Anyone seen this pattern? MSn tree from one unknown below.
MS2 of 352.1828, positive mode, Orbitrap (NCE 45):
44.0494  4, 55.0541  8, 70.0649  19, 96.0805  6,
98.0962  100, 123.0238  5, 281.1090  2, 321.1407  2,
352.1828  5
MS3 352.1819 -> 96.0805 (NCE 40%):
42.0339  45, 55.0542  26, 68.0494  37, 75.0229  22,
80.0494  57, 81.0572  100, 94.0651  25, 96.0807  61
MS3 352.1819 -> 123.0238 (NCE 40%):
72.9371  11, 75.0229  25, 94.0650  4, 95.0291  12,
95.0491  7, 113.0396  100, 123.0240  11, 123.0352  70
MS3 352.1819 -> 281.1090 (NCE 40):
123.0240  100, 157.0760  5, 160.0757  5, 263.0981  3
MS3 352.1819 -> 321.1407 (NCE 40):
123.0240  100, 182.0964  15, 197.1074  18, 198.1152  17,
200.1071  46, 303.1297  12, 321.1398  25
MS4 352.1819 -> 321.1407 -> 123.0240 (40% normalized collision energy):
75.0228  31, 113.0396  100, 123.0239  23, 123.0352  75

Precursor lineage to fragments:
C21H23FN3O+ -(C15H13FN2O)-> C6H10N+
C21H23FN3O+ -(C14H19N3)-> C7H4FO+
C21H23FN3O+ -(C4H9N)-> C17H14FN2O+
C21H23FN3O+ -(CH5N)-> C20H18FN2O+ -(C13H14N2)-> C7H4FO+
{"adduct": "[M+H]+", "formula": "C21H22FN3O", "smiles": "CN1CCC(c2c[nH]c3ccc(NC(=O)c4ccc(F)cc4)cc23)CC1"}
